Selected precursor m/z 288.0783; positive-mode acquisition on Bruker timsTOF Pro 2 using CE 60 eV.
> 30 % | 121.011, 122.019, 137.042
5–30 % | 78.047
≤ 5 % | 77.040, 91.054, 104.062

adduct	[M+H]+
formula	C12H12F3N3S
smiles	CSc1ccc(CNc2nc(C(F)(F)F)c[nH]2)cc1
